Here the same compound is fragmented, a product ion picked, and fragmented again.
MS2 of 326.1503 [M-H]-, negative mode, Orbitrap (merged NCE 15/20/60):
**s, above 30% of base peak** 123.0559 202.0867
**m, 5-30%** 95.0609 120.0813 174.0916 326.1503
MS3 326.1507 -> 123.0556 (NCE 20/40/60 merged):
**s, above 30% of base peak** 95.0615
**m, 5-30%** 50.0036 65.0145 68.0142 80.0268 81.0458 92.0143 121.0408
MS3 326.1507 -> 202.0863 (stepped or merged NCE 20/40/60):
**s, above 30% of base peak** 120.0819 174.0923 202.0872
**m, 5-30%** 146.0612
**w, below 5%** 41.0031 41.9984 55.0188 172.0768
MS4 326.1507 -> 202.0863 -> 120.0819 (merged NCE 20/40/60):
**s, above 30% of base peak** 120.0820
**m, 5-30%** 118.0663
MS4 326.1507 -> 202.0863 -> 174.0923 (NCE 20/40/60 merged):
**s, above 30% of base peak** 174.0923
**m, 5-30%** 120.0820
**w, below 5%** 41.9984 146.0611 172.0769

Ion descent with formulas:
C18H20N3O3- -(C12H13NO2)-> C6H7N2O-
C18H20N3O3- -(C6H8N2O)-> C12H12NO2- -(C4H2O2)-> C8H10N-
C18H20N3O3- -(C6H8N2O)-> C12H12NO2- -(CO)-> C11H12NO-
- Anyone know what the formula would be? C18H21N3O3
- Can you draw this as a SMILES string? CC(=NNC(=O)CCC(=O)Nc1ccc(C)c(C)c1)c1ccco1
